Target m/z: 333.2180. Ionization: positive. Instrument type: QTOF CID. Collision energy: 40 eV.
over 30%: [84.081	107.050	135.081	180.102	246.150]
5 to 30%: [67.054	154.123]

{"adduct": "[M+H]+", "formula": "C19H28N2O3", "smiles": "CCOc1ccc(CC(=O)NC2CCCC2N2CCC(O)C2)cc1", "name": "2-(4-ethoxyphenyl)-N-[(1R,2S)-2-(3-hydroxypyrrolidin-1-yl)cyclopentyl]acetamide"}
